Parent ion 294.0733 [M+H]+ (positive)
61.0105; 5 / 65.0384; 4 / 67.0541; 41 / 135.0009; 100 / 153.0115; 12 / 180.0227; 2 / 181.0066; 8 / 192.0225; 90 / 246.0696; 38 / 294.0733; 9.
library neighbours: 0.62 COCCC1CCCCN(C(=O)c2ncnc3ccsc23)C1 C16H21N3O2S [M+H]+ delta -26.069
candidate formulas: C13H15N3OS2 (+1.3 ppm), C18H9F2NO (+2.7 ppm), C7H13Cl2N9 (-3.7 ppm); 28 CHNOPSFCl formulas within 5 ppm
formula: C13H15N3OS2
fragments: 246.0696 C12H12N3OS+; 192.0225 C8H6N3OS+; 135.0009 C6H3N2S+; 67.0541 C5H7+; 65.0384 C5H5+; 61.0105 C2H5S+
neutral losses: CH4S (methanethiol) to 246.0696
smiles: CSCC1CCCN1C(=O)c1ncnc2sccc12
instrument: Orbitrap ID-X
collision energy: stepped or merged NCE 20/30/60
